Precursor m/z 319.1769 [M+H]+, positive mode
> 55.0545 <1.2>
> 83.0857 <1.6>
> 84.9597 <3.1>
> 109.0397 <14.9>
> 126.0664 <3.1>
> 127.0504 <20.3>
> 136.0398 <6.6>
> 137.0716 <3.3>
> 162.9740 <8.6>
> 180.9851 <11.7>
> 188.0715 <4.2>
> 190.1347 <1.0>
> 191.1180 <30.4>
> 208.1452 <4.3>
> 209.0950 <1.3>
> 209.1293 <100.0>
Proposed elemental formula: C16H22N4O3. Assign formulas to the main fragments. 208.1452 C11H18N3O+; 191.1180 C11H15N2O+; 137.0716 C7H9N2O+; 127.0504 C5H7N2O2+; 126.0664 C5H8N3O+; 109.0397 C5H5N2O+. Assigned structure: Cc1cc(C(=O)NC2CCC(=O)NC2=O)nn1C1CCCCC1. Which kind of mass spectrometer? Orbitrap ID-X. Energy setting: NCE 30%.
